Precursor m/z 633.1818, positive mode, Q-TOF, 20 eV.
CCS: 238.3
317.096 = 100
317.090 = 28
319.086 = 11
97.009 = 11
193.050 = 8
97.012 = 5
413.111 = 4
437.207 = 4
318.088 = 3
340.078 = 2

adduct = [2M+H]+
formula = C16H16N2O3S
smiles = O=C1CN(C(=O)c2cccc(OCc3cccs3)c2)CCN1
